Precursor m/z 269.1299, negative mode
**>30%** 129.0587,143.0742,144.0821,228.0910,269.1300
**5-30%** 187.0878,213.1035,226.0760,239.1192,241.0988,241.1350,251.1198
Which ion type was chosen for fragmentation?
[M-H]-
Determine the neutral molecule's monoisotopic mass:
270.1368
Candidate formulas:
C16H18N2O2 (+1.3 ppm), C14H23O3P (-4.8 ppm), C8H23ClN6S (-8.0 ppm), C10H23ClN2O4 (+9.4 ppm); 20 CHNOPSFCl formulas within 10 ppm
Which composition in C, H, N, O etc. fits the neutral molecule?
C16H18N2O2
Fragment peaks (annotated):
228.0910 C13H12N2O2-, 187.0878 C11H11N2O-, 144.0821 C10H10N-, 143.0742 C10H9N-, 129.0587 C9H7N-
Which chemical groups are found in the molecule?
amide; benzene ring; indole
Annotation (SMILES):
CCc1cccc2[nH]c(C(=O)NC34COCC3C4)cc12
Which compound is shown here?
rac-4-ethyl-N-[(1R,5R)-3-oxabicyclo[3.1.0]hexan-1-yl]-1H-indole-2-carboxamide
MS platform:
Bruker timsTOF Pro 2
Collision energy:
20/40/60 eV combined
Collision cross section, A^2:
170.9
